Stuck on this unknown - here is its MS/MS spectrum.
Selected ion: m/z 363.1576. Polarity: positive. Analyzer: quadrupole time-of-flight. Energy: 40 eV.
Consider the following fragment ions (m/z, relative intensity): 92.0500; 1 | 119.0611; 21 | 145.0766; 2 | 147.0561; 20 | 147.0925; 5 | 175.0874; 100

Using [M+H]+, the arithmetic 363.1576 - 1.0073 gives 362.1503 Da for M.
Mass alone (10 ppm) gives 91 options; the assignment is C19H18N6O2, error +3.3 ppm, RDBE 14.
Breaking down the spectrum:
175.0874 C10H11N2O+, loss of C9H8N4O
147.0925 C9H11N2+, loss of C10H8N4O2
147.0561 C8H7N2O+, loss of C11H12N4O
119.0611 C7H7N2+, loss of C12H12N4O2
Identified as CCn1c(=O)n(CC(=O)Nc2cccc(-n3ccnn3)c2)c2ccccc21 (molecular formula C19H18N6O2).
